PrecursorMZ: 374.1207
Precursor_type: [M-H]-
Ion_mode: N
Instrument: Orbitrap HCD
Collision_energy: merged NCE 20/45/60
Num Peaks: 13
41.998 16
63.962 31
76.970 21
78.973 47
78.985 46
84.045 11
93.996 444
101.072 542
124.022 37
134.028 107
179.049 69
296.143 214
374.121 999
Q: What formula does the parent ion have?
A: C15H24N3O4S2-
Q: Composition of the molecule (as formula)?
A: C15H25N3O4S2
Q: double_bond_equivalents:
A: 5
Q: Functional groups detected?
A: amide, tertiary amine, sulfonamide, morpholine, thiophene
Q: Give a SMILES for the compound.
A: CC(C)(NS(C)(=O)=O)C(=O)NCC(c1cccs1)N1CCOCC1
